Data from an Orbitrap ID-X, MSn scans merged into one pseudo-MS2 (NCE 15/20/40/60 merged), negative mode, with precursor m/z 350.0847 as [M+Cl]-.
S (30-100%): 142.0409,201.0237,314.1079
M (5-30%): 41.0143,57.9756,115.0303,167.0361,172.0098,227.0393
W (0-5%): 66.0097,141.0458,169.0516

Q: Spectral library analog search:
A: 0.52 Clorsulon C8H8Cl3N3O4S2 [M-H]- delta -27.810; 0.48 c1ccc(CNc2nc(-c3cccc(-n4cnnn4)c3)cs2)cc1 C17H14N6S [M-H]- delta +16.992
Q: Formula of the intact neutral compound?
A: C15H17N5OS
Q: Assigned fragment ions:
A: 314.1079 C15H16N5OS-; 227.0393 C11H7N4S-; 201.0237 C9H5N4S-
Q: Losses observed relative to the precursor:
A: ClH (hydrogen chloride) to 314.1079
Q: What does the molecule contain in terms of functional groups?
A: tertiary amine; thioether; benzene ring; indole; morpholine
Q: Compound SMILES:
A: c1ccc2c(c1)[nH]c1nc(SCCN3CCOCC3)nnc12
